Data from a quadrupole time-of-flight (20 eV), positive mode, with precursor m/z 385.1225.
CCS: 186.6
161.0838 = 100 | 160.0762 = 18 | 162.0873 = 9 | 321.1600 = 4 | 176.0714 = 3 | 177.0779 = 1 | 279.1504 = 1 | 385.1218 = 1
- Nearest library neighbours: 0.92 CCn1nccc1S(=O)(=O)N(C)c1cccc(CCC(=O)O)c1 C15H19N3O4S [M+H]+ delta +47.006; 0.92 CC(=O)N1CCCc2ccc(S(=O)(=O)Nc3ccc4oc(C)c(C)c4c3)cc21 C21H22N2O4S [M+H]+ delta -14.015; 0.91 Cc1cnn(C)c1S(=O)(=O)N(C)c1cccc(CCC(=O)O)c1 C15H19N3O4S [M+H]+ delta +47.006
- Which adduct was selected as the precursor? [M+H]+
- Suggest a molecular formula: C20H20N2O4S
- Give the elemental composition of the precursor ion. C20H21N2O4S+
- Assign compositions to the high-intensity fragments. 161.0838 C10H11NO+, 160.0762 C10H10NO+
- Resolved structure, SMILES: CC(=O)N1CCc2ccc(S(=O)(=O)Nc3ccc4oc(C)c(C)c4c3)cc21
